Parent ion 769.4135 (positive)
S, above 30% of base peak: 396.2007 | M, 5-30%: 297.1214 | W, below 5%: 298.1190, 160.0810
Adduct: [2M+Na]+
Formula: C19H27N5O3
Smiles: Cc1cc(CNC(=O)c2c(C)nn(C)c2OCC2CCCCO2)nc(C)n1
Instrument: Bruker timsTOF Pro 2
Collision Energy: 20/40/60 eV combined
Ccs: 272.6
